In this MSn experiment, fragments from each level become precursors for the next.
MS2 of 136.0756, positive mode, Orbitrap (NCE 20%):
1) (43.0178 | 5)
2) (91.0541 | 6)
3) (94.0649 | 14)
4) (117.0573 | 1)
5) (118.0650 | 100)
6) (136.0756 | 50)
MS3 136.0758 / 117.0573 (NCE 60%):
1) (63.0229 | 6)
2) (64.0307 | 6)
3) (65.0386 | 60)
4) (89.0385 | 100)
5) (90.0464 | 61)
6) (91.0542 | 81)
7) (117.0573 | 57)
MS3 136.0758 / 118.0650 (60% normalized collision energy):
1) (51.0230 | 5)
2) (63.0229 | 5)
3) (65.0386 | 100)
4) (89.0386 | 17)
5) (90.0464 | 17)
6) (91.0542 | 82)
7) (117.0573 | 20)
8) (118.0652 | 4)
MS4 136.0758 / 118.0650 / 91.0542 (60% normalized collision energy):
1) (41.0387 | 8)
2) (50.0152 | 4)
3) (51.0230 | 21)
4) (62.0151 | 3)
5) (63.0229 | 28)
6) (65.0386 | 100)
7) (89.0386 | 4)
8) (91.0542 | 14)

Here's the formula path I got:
C8H10NO+, minus H3O gives C8H7N+
C8H10NO+, minus H2O gives C8H8N+, minus CHN gives C7H7+
{"adduct": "[M+H]+", "formula": "C8H9NO", "class": "Organooxygen compounds / Carbonyl compounds", "smiles": "c1(N)ccccc1C(C)=O", "name": "2'-Aminoacetophenone", "reported_from": "Vitis vinifera, Castanopsis cuspidata"}
